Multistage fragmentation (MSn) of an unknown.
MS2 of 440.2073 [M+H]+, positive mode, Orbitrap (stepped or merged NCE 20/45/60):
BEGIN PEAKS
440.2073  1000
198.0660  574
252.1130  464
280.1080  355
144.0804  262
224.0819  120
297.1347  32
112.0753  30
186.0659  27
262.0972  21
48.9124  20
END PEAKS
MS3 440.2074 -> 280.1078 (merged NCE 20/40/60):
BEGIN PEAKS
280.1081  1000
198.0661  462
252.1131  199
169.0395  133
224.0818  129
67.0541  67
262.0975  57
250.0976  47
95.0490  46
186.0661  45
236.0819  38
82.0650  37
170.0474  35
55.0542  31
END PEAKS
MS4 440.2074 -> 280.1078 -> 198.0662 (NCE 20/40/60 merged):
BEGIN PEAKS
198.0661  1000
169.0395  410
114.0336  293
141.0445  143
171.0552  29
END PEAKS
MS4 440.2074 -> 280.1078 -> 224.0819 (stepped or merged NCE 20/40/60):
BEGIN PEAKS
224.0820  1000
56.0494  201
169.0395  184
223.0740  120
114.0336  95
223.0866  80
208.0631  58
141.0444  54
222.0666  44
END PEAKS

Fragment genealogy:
C26H26N5O2+ -(C10H12N2)-> C16H14N3O2+ -(C5H6O)-> C11H8N3O+
C26H26N5O2+ -(C10H12N2)-> C16H14N3O2+ -(C3H4O)-> C13H10N3O+
{"formula": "C26H25N5O2", "smiles": "O=C(NCCc1c[nH]c2ccccc12)C1CCN(c2ncnc3c2oc2ccccc23)CC1"}
